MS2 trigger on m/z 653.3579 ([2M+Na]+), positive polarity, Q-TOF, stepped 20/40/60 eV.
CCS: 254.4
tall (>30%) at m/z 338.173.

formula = C19H25NO3
precursor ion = C38H50N2NaO6+
